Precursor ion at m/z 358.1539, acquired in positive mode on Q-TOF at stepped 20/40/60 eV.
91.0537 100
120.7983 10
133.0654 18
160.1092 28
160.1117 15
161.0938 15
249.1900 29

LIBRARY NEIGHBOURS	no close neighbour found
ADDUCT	[M+Na]+
CANDIDATE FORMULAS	C20H21N3O2 (+3.9 ppm), C10H19F2N9O2 (+5.1 ppm), C17H25ClF3N (+5.7 ppm), C13H26FN5S2 (+9.9 ppm); 35 CHNOPSFCl formulas within 10 ppm
FORMULA	C20H21N3O2
DIAGNOSTIC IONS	91.0537 = benzyl/tropylium
SMILES	COc1ccc(-c2nc(CN(Cc3ccccc3)C3CC3)no2)cc1
